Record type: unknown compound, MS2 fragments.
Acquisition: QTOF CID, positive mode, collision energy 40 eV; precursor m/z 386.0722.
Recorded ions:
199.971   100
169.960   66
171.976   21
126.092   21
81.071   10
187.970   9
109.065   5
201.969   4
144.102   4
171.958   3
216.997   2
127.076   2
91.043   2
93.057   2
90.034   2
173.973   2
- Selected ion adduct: [M+H]+
- What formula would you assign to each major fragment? 199.971 C7H7BrNO+, 171.976 C6H7BrN+, 169.960 C6H5BrN+, 126.092 C7H12NO+, 81.071 C6H9+
- Which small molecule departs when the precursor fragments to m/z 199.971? C8H14N2O3
- Suggest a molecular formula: C15H20BrN3O4
- Ring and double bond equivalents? 7
- Identify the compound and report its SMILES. COc1ncc(Br)cc1CNC(=O)NC1CCC(C(=O)O)CC1
